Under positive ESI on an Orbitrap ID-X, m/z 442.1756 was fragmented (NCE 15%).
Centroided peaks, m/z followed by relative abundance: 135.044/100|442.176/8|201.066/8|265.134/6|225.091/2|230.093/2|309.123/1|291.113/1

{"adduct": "[M+H]+", "candidate_formulas": "C14H23F4N9OS (+0.2 ppm), C26H23N3O4 (-1.2 ppm), C11H30ClF2N9OS2 (+2.7 ppm), C19H20F5N7 (-3.9 ppm); 94 CHNOPSFCl formulas within 5 ppm", "formula": "C26H23N3O4", "fragments": "265.134 C17H17N2O+, 201.066 C11H9N2O2+, 135.044 C8H7O2+", "diagnostic_ions": "135.044 = methylenedioxybenzyl or methoxybenzoyl", "rdbe": "17", "groups": "amide; benzene ring; pyrazole", "smiles": "O=C(NCc1ccc2c(c1)OCO2)c1cn(Cc2ccccc2)nc1OCc1ccccc1"}
